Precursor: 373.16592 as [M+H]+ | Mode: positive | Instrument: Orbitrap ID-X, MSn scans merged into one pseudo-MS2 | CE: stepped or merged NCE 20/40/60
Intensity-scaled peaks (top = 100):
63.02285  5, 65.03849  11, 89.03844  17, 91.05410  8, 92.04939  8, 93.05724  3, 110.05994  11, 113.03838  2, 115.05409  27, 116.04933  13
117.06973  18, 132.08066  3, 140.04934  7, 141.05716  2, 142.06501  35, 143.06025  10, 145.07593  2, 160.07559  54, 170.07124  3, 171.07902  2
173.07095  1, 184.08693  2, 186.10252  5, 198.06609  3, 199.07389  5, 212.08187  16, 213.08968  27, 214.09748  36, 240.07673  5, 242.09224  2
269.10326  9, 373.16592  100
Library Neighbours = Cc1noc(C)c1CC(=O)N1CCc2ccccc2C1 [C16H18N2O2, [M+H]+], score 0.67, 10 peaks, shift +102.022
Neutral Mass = 372.1586
Candidate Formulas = C22H20N4O2 (0.0 ppm), C15H30Cl2N2O4 (+1.0 ppm), C11H25FN6O5S (-1.3 ppm); 44 CHNOPSFCl formulas within 5 ppm
Formula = C22H20N4O2
Smiles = Cc1ccc2nc3c(cc(C(=O)N4CCc5ccccc5C4)n3C)c(=O)n2c1
